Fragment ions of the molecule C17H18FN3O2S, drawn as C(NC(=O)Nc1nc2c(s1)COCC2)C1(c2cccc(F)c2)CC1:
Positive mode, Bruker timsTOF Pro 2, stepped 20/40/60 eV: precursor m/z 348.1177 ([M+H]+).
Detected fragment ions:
**major (>30%)** 127.0329, 157.0436
**moderate (5-30%)** 100.0219, 109.0451, 149.0765, 153.0121, 159.0398, 166.1030, 183.0225, 348.1180
**minor (<5%)** 121.0449, 200.0490
